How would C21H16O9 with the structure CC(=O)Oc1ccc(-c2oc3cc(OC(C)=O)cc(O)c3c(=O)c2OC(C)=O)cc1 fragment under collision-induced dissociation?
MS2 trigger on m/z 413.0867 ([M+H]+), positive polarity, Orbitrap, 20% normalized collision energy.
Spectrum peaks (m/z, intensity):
High (>30%): 371.0757, 329.0656 | Low (<5%): 287.0560
